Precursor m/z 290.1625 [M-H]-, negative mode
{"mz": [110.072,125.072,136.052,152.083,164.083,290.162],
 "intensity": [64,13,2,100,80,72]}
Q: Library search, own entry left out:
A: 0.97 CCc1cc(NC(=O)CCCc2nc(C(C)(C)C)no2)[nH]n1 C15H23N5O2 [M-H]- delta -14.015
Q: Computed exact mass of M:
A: 291.1695
Q: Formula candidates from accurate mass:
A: C14H21N5O2 (+0.9 ppm), C11H22FN5O3 (-3.1 ppm), C9H21F4N5O (+5.3 ppm), C13H26ClN3O2 (-5.4 ppm); 9 CHNOPSFCl formulas within 10 ppm
Q: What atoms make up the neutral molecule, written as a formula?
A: C14H21N5O2
Q: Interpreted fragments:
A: 164.083 C8H10N3O-; 152.083 C7H10N3O-; 125.072 C6H9N2O-; 110.072 C5H8N3-
Q: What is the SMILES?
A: CCCc1noc(CCCC(=O)Nc2cc(CC)n[nH]2)n1
Q: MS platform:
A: Bruker timsTOF Pro 2
Q: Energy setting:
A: 20 eV
Q: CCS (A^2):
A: 182.5
